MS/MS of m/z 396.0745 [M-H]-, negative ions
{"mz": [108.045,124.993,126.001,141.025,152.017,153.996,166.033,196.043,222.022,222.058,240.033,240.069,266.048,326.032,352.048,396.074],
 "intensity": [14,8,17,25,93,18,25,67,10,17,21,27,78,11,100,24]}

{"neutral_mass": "397.0831", "formula": "C17H19NO8S", "fragments": "352.048 C15H14NO7S-; 266.048 C12H12NO4S-; 240.069 C11H14NO3S-; 240.033 C10H10NO4S-; 196.043 C9H10NO2S-; 166.033 C8H8NOS-; 152.017 C7H6NOS-; 141.025 C6H7NOS-", "class": "Organic acids and derivatives > Carboxylic acids and derivatives > Amino acids, peptides, and analogues", "name": "Faropenem daloxate", "smiles": "Cc1oc(=O)oc1COC(=O)C1=C(C2CCCO2)SC2C(C(C)O)C(=O)N12", "instrument": "Orbitrap ID-X", "collision_energy": "merged NCE 15/20/60"}
